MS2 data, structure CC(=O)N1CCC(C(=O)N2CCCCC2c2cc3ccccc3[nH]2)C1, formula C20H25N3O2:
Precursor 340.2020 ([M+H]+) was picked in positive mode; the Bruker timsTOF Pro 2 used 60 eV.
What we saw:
(70.065, 62) <C4H8N+> / (84.081, 24) <C5H10N+> / (98.060, 100) <C5H8NO+> / (128.062, 8) <C10H8+> / (129.070, 18) <C10H9+> / (130.066, 53) <C9H8N+> / (143.073, 52) <C10H9N+> / (154.066, 12) <C11H8N+> / (155.073, 13) <C11H9N+> / (156.081, 42) <C11H10N+> / (159.042, 8) / (167.073, 11) <C12H9N+> / (168.081, 37) <C12H10N+> / (169.088, 29) <C12H11N+> / (182.097, 15) <C13H12N+> / (184.112, 29) <C13H14N+>
